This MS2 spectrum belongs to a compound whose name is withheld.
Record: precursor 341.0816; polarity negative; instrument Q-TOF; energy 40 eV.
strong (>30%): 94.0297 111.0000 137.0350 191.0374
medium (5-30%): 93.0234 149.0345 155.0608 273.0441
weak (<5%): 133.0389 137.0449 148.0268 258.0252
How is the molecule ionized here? [M-H]-. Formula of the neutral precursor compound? C17H15ClN4O2. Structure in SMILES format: c1(=O)cc(C(=O)NCC(c2ccc(Cl)cc2)n2ccnc2)cc[nH]1. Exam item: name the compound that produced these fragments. N-[2-(4-chlorophenyl)-2-(1H-imidazol-1-yl)ethyl]-2-oxo-1,2-dihydropyridine-4-carboxamide.
